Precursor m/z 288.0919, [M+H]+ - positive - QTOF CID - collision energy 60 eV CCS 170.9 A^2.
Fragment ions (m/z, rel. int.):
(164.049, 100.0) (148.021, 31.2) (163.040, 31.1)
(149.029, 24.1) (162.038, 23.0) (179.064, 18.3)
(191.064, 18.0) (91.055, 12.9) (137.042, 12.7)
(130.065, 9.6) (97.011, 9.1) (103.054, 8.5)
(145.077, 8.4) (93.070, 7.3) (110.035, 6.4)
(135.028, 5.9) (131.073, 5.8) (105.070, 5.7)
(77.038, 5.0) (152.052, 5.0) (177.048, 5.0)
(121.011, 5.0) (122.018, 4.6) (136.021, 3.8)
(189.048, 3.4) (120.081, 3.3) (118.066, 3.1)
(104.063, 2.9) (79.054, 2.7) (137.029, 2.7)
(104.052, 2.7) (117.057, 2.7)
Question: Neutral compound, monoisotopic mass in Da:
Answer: 287.0841
Question: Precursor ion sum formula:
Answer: C13H14N5OS+
Question: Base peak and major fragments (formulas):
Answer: 191.064 C10H11N2S+, 179.064 C9H11N2S+, 162.038 C9H8NS+, 149.029 C8H7NS+, 148.021 C8H6NS+
Question: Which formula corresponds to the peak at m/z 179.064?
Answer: C9H11N2S+
Question: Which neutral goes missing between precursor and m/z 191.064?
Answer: C3H3N3O
Question: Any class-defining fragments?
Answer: 77.038 = phenyl
Question: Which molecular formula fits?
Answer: C13H13N5OS
Question: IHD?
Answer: 10
Question: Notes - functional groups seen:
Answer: amide; benzene ring; thiazole
Question: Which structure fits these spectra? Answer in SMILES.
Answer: Cc1cc(C)c2nc(NC(=O)Cn3cncn3)sc2c1
